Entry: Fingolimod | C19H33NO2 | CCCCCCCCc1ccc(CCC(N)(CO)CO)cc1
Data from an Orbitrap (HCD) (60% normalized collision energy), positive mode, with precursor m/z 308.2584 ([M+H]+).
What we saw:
41.039:18[C3H5+] 43.054:17[C3H7+] 55.054:6[C4H7+] 57.070:57[C4H9+] 69.070:3[C5H9+] 71.085:14[C5H11+] 82.065:8[C5H8N+] 91.054:39[C7H7+] 105.070:100[C8H9+] 115.054:3[C9H7+] 117.070:10[C9H9+] 119.085:5[C9H11+] 128.062:18 129.070:14[C10H9+] 131.086:14[C10H11+] 142.078:9[C11H10+] 143.086:20[C11H11+] 145.101:5[C11H13+] 157.101:15[C12H13+]
